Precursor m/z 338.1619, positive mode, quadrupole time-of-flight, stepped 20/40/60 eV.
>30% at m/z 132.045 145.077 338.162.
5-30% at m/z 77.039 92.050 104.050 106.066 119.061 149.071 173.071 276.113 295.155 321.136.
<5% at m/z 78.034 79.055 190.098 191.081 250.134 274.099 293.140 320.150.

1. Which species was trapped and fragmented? [M+H]+
2. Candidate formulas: C13H22F3N5S (-0.5 ppm), C18H19N5O2 (+2.2 ppm), C14H25ClFN3O3 (-6.6 ppm); 37 CHNOPSFCl formulas within 10 ppm
3. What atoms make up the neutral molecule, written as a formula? C18H19N5O2
4. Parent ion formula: C18H20N5O2+
5. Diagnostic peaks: 77.039 = phenyl
6. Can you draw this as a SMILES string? Cc1cccn2cc(CC(=O)NCc3cccc(NC(N)=O)c3)nc12
7. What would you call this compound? N-{[3-(carbamoylamino)phenyl]methyl}-2-{8-methylimidazo[1,2-a]pyridin-2-yl}acetamide
